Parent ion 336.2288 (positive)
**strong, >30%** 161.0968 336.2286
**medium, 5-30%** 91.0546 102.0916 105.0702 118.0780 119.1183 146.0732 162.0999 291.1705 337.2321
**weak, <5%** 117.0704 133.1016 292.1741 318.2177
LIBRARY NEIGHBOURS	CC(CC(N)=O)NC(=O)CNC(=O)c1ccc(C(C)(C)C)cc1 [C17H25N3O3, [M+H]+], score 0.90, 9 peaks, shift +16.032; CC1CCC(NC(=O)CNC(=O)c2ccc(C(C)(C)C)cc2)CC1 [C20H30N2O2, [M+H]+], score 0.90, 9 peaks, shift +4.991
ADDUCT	[M+H]+
FORMULA	C18H29N3O3
NEUTRAL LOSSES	C2H7N (dimethylamine or ethylamine) to 291.1705
SMILES	CN(C)CC(CO)NC(=O)CNC(=O)c1ccc(C(C)(C)C)cc1
INSTRUMENT	Bruker timsTOF Pro 2
COLLISION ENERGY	stepped 20/40/60 eV
CCS	189.8
